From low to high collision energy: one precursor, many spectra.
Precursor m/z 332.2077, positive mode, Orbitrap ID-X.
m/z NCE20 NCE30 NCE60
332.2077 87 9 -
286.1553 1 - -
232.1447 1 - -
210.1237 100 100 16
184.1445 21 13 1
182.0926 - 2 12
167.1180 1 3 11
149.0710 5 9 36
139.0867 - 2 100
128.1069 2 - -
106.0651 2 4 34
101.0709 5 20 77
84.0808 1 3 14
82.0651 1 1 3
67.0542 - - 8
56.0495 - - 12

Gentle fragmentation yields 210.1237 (C10H16N3O2+) as the main ion, while stronger fragmentation makes 139.0867 (C7H11N2O+) the main ion.
Question: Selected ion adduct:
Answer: [M+H]+
Question: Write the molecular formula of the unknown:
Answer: C17H25N5O2
Question: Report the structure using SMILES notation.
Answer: Cc1ncccc1CNC(=O)N1CCC(N2CCCNC2=O)CC1
